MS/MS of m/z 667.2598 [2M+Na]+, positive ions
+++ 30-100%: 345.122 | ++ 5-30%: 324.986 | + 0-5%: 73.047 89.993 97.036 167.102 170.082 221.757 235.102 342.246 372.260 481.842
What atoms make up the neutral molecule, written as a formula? C16H22N2O3S. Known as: 1-[2-(2,3-dihydro-1H-inden-5-yl)acetyl]-N-methylpyrrolidine-3-sulfonamide. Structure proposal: CNS(=O)(=O)C1CCN(C(=O)Cc2ccc3c(c2)CCC3)C1. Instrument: Bruker timsTOF Pro 2. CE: 60 eV. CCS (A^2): 233.6.
